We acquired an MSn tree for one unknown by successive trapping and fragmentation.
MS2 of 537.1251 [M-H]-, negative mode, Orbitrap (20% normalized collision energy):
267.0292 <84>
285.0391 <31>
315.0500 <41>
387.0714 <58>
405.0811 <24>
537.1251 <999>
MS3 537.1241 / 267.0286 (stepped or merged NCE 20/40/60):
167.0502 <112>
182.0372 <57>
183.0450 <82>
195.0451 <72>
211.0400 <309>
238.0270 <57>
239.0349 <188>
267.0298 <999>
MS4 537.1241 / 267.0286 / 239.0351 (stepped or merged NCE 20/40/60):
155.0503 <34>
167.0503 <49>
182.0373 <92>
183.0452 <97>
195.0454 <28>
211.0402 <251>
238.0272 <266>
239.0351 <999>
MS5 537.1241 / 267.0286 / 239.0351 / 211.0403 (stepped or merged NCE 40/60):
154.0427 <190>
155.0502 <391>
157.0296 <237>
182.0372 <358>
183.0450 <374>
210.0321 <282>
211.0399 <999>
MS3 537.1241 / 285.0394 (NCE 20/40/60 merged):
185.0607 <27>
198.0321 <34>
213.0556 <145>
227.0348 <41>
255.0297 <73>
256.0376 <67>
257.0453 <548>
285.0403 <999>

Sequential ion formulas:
C24H25O14-, minus C9H18O9 gives C15H7O5-, minus CO gives C14H7O4-, minus CO gives C13H7O3-
C24H25O14-, minus C9H16O8 gives C15H9O6-
Question: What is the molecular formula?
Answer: C24H26O14
Question: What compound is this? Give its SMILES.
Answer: O=c1c2cc(O)ccc2oc2cc(O)c(C3OC(CO)C(O)C(O)C3OC3OCC(O)(CO)C3O)c(O)c12
Question: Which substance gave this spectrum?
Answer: Sibiricaxanthone B
